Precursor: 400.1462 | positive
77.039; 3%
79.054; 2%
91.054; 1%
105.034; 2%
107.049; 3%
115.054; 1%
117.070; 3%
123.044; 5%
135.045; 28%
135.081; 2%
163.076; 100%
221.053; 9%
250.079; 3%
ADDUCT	[M+H]+
NEUTRAL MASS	399.1394
FORMULA	C21H19F2N3O3
FRAGMENTS	221.053 C11H7F2N2O+; 135.045 C8H7O2+; 123.044 C7H7O2+; 117.070 C9H9+
DIAGNOSTIC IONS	107.049 = hydroxybenzyl; 77.039 = phenyl
GROUPS	amide; benzene ring; pyrazole; aryl fluoride
SMILES	Cc1cc(C(=O)NCc2ccc3c(c2)OCCCO3)nn1-c1c(F)cccc1F
INSTRUMENT	Bruker timsTOF Pro 2
COLLISION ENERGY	20/40/60 eV combined
CCS	200.6
